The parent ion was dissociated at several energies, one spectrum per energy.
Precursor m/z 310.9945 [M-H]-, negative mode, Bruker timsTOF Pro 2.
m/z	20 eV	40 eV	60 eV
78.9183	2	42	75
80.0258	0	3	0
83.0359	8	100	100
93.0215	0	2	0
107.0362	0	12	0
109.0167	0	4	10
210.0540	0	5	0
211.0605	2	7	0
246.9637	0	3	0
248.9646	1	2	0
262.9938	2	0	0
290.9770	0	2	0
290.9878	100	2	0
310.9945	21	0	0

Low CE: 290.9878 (C11H8BrN4O-) most intense. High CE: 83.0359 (C2H3N4-) most intense.
Q: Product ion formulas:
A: 290.9878 C11H8BrN4O-, 107.0362 C4H3N4-, 83.0359 C2H3N4-, 78.9183 Br-
Q: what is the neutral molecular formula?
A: C11H10BrFN4O
Q: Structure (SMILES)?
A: O=C(CCc1ccc(Br)cc1F)Nc1nnc[nH]1
Q: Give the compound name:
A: 3-(4-bromo-2-fluorophenyl)-N-(4H-1,2,4-triazol-3-yl)propanamide
